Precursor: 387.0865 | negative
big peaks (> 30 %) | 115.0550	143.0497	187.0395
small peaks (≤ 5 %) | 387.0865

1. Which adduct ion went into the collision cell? [M-H]-
2. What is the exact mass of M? 388.0947
3. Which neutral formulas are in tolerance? C11H16F4N6O3S (-0.8 ppm), C23H16O6 (-2.3 ppm), C12H21FN2O9S (-3.6 ppm), C9H16ClF3N10S (+4.4 ppm), C11H13F5N6O4 (+5.0 ppm); 90 CHNOPSFCl formulas within 5 ppm
4. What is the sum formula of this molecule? C23H16O6
5. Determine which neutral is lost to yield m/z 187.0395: C12H8O3
6. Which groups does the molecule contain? carboxylic acid; phenol; benzene ring
7. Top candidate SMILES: O=C(O)c1cc2ccccc2c(Cc2c(O)c(C(=O)O)cc3ccccc23)c1O
8. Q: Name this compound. Pamoic acid
9. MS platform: Orbitrap ID-X, MSn scans merged into one pseudo-MS2
10. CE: stepped or merged NCE 15/20/40/60
